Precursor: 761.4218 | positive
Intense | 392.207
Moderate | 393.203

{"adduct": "[2M+Na]+", "formula": "C20H27N5O2", "rdbe": "10", "instrument": "Bruker timsTOF Pro 2", "collision_energy": "20 eV", "ccs": "283.4"}
